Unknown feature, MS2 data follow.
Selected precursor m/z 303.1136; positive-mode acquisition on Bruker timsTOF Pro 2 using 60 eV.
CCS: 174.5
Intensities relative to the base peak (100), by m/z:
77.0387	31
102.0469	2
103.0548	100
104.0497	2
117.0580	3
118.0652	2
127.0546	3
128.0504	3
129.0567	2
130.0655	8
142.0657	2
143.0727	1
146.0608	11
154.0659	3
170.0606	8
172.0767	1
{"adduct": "[M+H]+", "neutral_mass": "302.1055", "precursor_ion": "C19H15N2O2+", "fragments": "146.0608 C9H8NO+; 130.0655 C9H8N+; 77.0387 C6H5+", "diagnostic_ions": "77.0387 = phenyl", "formula": "C19H14N2O2", "rdbe": "14", "groups": "benzene ring; pyridine", "smiles": "c1ccc(-c2nc(COc3ccc4ncccc4c3)co2)cc1", "name": "6-[(2-phenyl-1,3-oxazol-4-yl)methoxy]quinoline"}
